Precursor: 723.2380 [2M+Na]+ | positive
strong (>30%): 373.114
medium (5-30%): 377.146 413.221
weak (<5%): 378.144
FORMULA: C18H17F3N2O2
INSTRUMENT: Bruker timsTOF Pro 2
COLLISION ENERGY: stepped 20/40/60 eV
CCS: 257.1
